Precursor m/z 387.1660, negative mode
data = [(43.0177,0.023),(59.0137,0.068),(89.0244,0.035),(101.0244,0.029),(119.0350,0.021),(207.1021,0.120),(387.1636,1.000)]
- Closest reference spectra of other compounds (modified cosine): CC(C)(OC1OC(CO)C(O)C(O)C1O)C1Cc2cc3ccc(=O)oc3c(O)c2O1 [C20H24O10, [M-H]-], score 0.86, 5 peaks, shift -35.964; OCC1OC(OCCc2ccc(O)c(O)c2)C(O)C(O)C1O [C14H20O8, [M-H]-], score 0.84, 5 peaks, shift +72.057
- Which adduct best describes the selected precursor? [M-H]-
- Best-fit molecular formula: C18H28O9
- Calculated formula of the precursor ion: C18H27O9-
- Label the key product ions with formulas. 207.1021 C12H15O3-, 89.0244 C3H5O3-, 59.0137 C2H3O2-
- Class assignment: Lipids and lipid-like molecules > Fatty Acyls > Fatty acyl glycosides
- Predicted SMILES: O=C(O)CC1CCC(=O)C1CC=CCCOC1OC(CO)C(O)C(O)C1O
- Instrument: Orbitrap ID-X
- Collision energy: NCE 20%
